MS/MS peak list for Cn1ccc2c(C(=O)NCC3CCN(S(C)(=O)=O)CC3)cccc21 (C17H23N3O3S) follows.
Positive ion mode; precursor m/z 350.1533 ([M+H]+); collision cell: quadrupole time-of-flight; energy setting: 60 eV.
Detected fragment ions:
77.040 8 C6H5+
103.055 23
128.050 6 C9H6N+
130.066 100 C9H8N+
158.061 21 C10H8NO+
Ion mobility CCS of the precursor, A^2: 180.5
